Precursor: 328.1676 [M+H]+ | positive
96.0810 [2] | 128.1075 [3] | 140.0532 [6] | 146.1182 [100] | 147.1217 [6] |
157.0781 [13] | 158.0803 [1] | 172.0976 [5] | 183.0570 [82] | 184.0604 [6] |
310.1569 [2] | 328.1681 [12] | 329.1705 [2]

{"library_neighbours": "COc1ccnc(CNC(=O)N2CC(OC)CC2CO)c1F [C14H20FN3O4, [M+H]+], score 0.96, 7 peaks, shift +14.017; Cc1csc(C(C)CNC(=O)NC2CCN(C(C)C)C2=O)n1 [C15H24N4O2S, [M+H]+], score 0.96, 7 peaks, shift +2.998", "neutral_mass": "327.1594", "formula": "C15H22FN3O4", "fragments": "183.0570 C8H8FN2O2+; 172.0976 C8H14NO3+; 157.0781 C7H10FN2O+; 146.1182 C7H16NO2+; 128.1075 C7H14NO+", "rdbe": "6", "smiles": "COc1ccnc(CNC(=O)N2CC(OC)CC2(C)CO)c1F", "instrument": "Bruker timsTOF Pro 2", "collision_energy": "20 eV", "ccs": "175.6"}
